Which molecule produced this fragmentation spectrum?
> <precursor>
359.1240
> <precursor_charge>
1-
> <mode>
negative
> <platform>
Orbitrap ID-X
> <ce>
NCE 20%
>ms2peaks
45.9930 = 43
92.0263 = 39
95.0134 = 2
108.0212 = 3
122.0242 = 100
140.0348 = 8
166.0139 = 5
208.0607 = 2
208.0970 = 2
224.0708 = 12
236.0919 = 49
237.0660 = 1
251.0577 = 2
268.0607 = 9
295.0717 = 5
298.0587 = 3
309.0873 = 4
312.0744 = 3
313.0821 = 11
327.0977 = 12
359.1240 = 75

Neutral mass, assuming [M-H]-: 359.1240 + 1.0073 = 360.1313 Da.
Candidate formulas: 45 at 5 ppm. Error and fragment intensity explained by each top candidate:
C12H21N6O5P +0.5 ppm, 95%
C16H22F2N2O3S -1.8 ppm, 96%
C11H17FN8O5 +1.9 ppm, 95%
C18H20N2O6 -2.4 ppm, 97%
Best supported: C18H20N2O6, mass error -2.4 ppm, RDBE 10.
Interpreting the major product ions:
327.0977 C17H15N2O5-, loss of methanol (CH4O)
313.0821 C16H13N2O5-, loss of ethanol (C2H6O)
236.0919 C12H14NO4-, loss of C6H5NO2
224.0708 C14H10NO2-, loss of C4H9NO4
122.0242 C6H4NO2-, loss of C12H15NO4
92.0263 C6H4O-, loss of C12H15N2O5
45.9930 NO2-, loss of C18H19NO4
Which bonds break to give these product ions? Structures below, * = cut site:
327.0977 *C(=O)C1=C(C)NC(C)=C(C(=O)OCC)C1c1cccc([N+](=O)[O-])c1
313.0821 *C(=O)C1=C(C)NC(C)=C(C(=O)OC)C1c1cccc([N+](=O)[O-])c1
236.0919 *C1C(C(=O)OC)=C(C)NC(C)=C1C(=O)OCC
122.0242 *c1cccc([N+](=O)[O-])c1
Verdict: nitrendipine, formula C18H20N2O6, SMILES CCOC(=O)C1=C(C)NC(C)=C(C(=O)OC)C1c1cccc([N+](=O)[O-])c1.
